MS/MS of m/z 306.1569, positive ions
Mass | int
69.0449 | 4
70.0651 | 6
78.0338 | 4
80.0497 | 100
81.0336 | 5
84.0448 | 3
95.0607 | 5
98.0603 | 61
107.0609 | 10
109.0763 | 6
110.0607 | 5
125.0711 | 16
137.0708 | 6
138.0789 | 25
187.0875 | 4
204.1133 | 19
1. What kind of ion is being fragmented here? [M+H]+
2. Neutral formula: C14H19N5O3
3. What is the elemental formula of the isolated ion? C14H20N5O3+
4. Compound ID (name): 6-ethyl-2-{[(2R,4R)-4-hydroxy-2-(3-methyl-1,2,4-oxadiazol-5-yl)pyrrolidin-1-yl]methyl}pyrimidin-4-ol
5. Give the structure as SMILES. CCc1cc(O)nc(CN2CC(O)CC2c2nc(C)no2)n1
6. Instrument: Bruker timsTOF Pro 2
7. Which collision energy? 60 eV
8. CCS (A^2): 168.8
